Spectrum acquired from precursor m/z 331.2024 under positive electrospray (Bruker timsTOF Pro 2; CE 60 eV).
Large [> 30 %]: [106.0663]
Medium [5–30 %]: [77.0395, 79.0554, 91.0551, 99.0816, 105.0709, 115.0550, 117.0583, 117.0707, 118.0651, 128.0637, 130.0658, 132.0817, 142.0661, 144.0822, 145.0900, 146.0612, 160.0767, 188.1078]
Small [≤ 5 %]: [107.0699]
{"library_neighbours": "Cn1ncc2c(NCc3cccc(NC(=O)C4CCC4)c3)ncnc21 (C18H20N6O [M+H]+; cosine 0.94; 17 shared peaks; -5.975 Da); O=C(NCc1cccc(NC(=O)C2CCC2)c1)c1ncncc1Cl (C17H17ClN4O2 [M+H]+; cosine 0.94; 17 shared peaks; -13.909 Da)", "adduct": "[M+H]+", "candidate_formulas": "C10H28FN6O3P (+2.0 ppm), C19H26N2O3 (+2.4 ppm), C17H28F2N2S (+3.0 ppm), C12H23FN8O2 (+7.0 ppm); 26 CHNOPSFCl formulas within 10 ppm", "formula": "C19H26N2O3", "precursor_ion": "C19H27N2O3+", "fragments": "160.0767 C10H10NO+; 132.0817 C9H10N+; 117.0583 C8H7N+; 106.0663 C7H8N+; 79.0554 C6H7+", "diagnostic_ions": "91.0551 = benzyl/tropylium, 77.0395 = phenyl", "smiles": "COCC1(C(=O)NCc2cccc(NC(=O)C3CCC3)c2)CCC1"}
